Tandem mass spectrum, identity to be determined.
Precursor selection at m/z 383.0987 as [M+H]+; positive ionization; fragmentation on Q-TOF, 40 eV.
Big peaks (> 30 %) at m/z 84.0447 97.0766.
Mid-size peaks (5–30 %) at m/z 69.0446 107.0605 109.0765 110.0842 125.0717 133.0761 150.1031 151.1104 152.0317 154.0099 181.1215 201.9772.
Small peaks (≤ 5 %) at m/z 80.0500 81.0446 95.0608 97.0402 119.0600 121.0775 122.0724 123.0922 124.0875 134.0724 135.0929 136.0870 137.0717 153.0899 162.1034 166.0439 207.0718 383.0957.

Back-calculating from [M+H]+, 383.0987 - 1.0073 yields a neutral mass of 382.0914 Da.
Taking C16H16F2N4O3S from the 174 candidates at 10 ppm (+0.8 ppm error, RDBE 10).
The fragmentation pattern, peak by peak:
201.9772 C7H2F2NO2S+, loss of C9H15N3O
150.1031 C8H12N3+, loss of C8H5F2NO3S
133.0761 C8H9N2+, loss of C8H8F2N2O3S
110.0842 C6H10N2+, loss of C10H7F2N2O3S
109.0765 C6H9N2+, loss of C10H8F2N2O3S
107.0605 C6H7N2+, loss of C10H10F2N2O3S
97.0766 C5H9N2+, loss of C11H8F2N2O3S
84.0447 C4H6NO+, loss of C12H11F2N3O2S
69.0446 C3H5N2+, loss of C13H12F2N2O3S
Likely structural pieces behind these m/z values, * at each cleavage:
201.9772 *S(=O)(=O)c1c(F)cc(C#N)cc1F
110.0842 *C(*)c1cnn(CC)c1
109.0765 *C(*)c1cnn(CC)c1
107.0605 *C(*)c1cnn(CC)c1
The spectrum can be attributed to 4-cyano-N-[(2R,3S)-2-(1-ethyl-1H-pyrazol-4-yl)oxolan-3-yl]-2,6-difluorobenzene-1-sulfonamide, C16H16F2N4O3S, CCn1cc(C2OCCC2NS(=O)(=O)c2c(F)cc(C#N)cc2F)cn1.
